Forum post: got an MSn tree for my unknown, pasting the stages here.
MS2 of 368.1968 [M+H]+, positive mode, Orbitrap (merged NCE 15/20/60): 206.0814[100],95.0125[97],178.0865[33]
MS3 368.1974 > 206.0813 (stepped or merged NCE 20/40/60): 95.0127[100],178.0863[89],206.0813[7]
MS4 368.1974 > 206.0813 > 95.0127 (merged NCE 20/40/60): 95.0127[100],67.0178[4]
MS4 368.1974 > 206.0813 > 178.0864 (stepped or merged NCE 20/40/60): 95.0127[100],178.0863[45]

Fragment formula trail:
C21H26N3O3+ -(C10H14N2)-> C11H12NO3+ -(C6H9NO)-> C5H3O2+
C21H26N3O3+ -(C10H14N2)-> C11H12NO3+ -(CO)-> C10H12NO2+
Q: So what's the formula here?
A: C21H25N3O3
Q: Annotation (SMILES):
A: CN1CCN(C(=O)C2CCCCN2C(=O)c2ccco2)Cc2ccccc21
